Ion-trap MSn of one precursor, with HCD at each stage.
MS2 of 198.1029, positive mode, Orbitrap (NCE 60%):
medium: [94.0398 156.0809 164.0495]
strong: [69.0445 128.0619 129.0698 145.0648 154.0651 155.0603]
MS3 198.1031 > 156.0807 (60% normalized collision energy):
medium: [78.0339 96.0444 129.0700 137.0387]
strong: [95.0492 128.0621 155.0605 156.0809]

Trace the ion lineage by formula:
C12H12N3+ -(CH2N2)-> C11H10N+
Adduct: [M+H]+. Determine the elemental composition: C12H11N3. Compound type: Benzene and substituted derivatives / Styrenes. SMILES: Nc1nccc(C=Cc2ccccc2)n1.
